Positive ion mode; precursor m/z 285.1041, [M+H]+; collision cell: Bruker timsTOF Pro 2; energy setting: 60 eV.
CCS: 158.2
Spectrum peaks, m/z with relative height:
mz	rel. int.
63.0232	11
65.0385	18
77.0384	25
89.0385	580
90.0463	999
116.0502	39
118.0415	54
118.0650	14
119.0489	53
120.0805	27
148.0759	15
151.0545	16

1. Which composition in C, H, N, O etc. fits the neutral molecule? C16H13FN2O2
2. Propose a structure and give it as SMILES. CNC(=O)c1cccc(COc2cccc(F)c2C#N)c1
3. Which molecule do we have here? 3-[(2-cyano-3-fluorophenoxy)methyl]-N-methylbenzamide
